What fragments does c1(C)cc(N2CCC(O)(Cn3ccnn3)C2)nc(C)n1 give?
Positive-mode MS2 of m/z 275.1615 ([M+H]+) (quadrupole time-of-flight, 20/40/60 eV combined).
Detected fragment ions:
107.062;0.02 [C6H7N2+] / 136.088;0.09 [C7H10N3+] / 137.095;0.05 / 150.103;0.09 [C8H12N3+] / 164.119;0.03 [C9H14N3+] / 190.135;1.00 [C11H16N3+] / 192.114;0.04 [C10H14N3O+] / 206.130;0.07 [C11H16N3O+] / 207.137;0.05 / 247.156;0.06 / 275.162;0.31 [C13H19N6O+]
